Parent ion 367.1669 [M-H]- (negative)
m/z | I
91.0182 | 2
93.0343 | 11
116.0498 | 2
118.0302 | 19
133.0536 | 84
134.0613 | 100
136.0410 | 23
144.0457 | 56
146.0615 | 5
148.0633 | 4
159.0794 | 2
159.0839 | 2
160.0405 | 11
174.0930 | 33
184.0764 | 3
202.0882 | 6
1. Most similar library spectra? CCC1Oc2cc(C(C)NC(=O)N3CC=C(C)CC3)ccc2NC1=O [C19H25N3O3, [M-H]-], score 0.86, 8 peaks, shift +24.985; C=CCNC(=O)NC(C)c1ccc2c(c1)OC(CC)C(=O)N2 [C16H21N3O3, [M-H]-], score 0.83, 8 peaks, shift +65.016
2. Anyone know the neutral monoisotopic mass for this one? 368.1736
3. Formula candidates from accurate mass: C21H24N2O4 (+1.5 ppm), C11H22F2N8O4 (+2.6 ppm), C16H27ClF6 (+9.9 ppm); 70 CHNOPSFCl formulas within 10 ppm
4. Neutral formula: C21H24N2O4
5. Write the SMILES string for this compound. CCOc1ccccc1C(=O)NC(C)c1ccc2c(c1)OC(CC)C(=O)N2
6. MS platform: Bruker timsTOF Pro 2
7. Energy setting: 60 eV
8. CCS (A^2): 193.4
